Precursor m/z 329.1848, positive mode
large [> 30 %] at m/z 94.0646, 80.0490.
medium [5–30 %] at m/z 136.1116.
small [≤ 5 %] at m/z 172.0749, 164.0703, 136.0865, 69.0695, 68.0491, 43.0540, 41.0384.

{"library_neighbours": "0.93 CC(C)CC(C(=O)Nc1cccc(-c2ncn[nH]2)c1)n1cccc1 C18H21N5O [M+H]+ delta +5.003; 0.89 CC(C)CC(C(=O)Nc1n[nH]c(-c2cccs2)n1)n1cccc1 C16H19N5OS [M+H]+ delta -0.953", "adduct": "[M+H]+", "neutral_mass": "328.1787", "formula": "C19H24N2O3", "fragments": "136.1116 C9H14N+, 94.0646 C6H8N+, 80.0490 C5H6N+", "rdbe": "9", "smiles": "CC(C)CC(C(=O)Nc1ccc2c(c1)OCCCO2)n1cccc1", "instrument": "Orbitrap ID-X", "collision_energy": "60% (normalized)"}
